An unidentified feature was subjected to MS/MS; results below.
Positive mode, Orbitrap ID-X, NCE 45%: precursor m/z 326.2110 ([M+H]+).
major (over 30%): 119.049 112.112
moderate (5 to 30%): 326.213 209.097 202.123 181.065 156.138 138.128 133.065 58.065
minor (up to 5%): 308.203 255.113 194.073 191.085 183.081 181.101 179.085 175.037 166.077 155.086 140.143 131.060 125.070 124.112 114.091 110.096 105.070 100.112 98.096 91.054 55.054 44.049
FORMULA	C21H27NO2
SMILES	OC(COc1ccccc1-c1ccccc1)CN1CCCCCC1
